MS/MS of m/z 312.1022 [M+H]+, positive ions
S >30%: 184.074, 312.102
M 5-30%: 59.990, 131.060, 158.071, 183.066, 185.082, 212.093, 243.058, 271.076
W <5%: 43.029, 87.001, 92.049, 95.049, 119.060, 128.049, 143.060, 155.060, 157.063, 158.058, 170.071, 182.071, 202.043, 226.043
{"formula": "C14H13N7S", "fragments": "271.076 C12H11N6S+; 243.058 C11H9N5S+; 158.071 C9H8N3+; 157.063 C9H7N3+; 128.049 C9H6N+", "neutral_losses": "C2H3N (acetonitrile) to 271.076", "smiles": "CC1=Nn2c(nnc2-c2cnn(-c3ccccc3)c2N)SC1", "instrument": "Orbitrap ID-X", "collision_energy": "stepped or merged NCE 20/45/60"}
